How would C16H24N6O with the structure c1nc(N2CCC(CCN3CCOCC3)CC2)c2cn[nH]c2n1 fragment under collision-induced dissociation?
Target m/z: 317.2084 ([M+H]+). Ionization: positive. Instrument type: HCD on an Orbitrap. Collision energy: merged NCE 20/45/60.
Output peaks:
major: 148.0618	230.1404	317.2085
moderate: 67.0542	100.0757	136.0619	162.0775	174.0777	182.1542	202.1089
minor: 55.0543	56.0495	70.0651	95.0855	112.1121	121.0509	135.0542	149.0698	188.0933
